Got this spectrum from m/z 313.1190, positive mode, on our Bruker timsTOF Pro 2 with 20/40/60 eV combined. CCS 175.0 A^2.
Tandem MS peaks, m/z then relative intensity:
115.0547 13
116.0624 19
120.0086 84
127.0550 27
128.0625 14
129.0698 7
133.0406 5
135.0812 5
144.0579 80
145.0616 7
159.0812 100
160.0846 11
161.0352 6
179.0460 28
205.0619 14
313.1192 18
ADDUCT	[M+H]+
FORMULA	C17H16N2O4
SMILES	COc1cccc(C2CC(O)CN2C(=O)c2ccc(C#N)o2)c1
